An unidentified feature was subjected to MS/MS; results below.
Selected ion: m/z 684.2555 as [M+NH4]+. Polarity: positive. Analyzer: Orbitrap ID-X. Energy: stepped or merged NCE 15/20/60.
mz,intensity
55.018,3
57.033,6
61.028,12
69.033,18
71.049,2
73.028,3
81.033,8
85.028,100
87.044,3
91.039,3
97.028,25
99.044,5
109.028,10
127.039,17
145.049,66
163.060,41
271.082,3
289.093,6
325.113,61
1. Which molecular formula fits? C24H42O21
2. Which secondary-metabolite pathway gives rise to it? Carbohydrates > Saccharides
3. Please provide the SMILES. OCC1OC(OCC2OC(OCC3OC(OCC4OC(O)C(O)C(O)C4O)C(O)C(O)C3O)C(O)C(O)C2O)C(O)C(O)C1O
4. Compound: Isomaltotetraose
5. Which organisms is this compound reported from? Lentinula edodes
